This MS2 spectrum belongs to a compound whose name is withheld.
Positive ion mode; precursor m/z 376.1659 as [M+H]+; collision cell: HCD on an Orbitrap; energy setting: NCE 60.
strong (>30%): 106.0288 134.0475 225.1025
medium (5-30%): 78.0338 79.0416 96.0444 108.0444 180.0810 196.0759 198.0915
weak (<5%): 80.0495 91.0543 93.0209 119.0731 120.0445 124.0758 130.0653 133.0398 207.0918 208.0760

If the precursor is [M+H]+, then M = 376.1659 - 1.0073 = 375.1586 Da.
Got 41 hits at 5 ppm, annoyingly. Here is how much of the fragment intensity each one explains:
C22H21N3O3 +0.9 ppm, 100%
C15H21N9OS -0.9 ppm, 100%
C12H19F2N9O3 +2.0 ppm, 100%
Candidate C22H21N3O3 preferred (+0.9 ppm, RDBE 14); candidates such as C15H21N9OS achieve the same coverage only with more heteroatom kinds.
Which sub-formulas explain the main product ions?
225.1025 C14H13N2O+, loss of C8H9NO2
208.0760 C14H10NO+, loss of C8H12N2O2
134.0475 C7H6N2O+, loss of C15H16NO2
108.0444 C6H6NO+, loss of C16H16N2O2
106.0288 C6H4NO+, loss of C16H18N2O2
79.0416 C5H5N+, loss of C17H17N2O3
78.0338 C5H4N+, loss of C17H18N2O3
So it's COc1ccc(NC(=O)C(Cc2ccccc2)NC(=O)c2cccnc2)cc1, which fits C22H21N3O3.
